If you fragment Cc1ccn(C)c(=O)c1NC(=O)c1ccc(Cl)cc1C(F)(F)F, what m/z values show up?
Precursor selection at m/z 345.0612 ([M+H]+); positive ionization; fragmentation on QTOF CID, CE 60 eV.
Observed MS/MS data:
(94.066, 0.03)
(144.019, 0.06)
(178.987, 1.00) C7H3ClF3+
(206.982, 0.22) C8H3ClF3O+
